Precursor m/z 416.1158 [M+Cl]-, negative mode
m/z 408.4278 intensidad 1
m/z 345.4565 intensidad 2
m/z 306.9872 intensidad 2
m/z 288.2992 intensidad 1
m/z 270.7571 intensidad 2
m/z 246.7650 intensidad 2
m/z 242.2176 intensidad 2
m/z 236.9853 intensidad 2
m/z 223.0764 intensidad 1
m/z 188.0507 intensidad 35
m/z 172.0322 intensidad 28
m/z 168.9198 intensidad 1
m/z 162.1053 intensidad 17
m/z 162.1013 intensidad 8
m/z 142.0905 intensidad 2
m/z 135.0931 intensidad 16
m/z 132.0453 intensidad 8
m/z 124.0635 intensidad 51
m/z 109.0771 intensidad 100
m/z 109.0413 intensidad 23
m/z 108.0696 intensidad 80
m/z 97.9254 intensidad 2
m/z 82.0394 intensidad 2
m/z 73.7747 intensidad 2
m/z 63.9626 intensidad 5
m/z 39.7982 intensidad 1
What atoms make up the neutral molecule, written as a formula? C16H23N5O4S. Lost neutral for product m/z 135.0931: C8H12ClN3O4S. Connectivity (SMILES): CC(C)c1nc(S(=O)(=O)NCC2CCC(c3nc(C4CC4)no3)O2)c[nH]1. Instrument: Bruker timsTOF Pro 2. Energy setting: 60 eV. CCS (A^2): 277.4.
